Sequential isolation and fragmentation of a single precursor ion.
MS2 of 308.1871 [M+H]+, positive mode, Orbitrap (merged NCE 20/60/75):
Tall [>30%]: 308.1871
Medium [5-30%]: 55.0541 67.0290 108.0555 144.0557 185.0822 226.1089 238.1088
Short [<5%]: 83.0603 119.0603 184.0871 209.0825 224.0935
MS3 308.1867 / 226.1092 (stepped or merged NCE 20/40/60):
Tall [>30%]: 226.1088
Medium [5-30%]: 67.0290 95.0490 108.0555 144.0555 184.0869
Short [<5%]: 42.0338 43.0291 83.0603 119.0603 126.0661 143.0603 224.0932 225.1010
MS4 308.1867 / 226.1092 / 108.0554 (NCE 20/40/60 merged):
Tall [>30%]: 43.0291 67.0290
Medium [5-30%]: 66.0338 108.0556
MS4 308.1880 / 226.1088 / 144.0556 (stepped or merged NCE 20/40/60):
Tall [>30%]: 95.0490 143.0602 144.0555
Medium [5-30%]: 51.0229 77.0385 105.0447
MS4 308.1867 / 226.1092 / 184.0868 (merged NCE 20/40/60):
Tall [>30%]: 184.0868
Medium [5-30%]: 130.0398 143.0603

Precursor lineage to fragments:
C18H22N5+, minus C6H10 gives C12H12N5+, minus CH2N2 gives C11H10N3+
FORMULA: C18H21N5
SMILES: Cc1cc(N2CCCCC2C)n2nc(-c3ccccc3)nc2n1
NAME: 2-METHYL-1-{5-METHYL-2-PHENYL-[1,2,4]TRIAZOLO[1,5-A]PYRIMIDIN-7-YL}PIPERIDINE
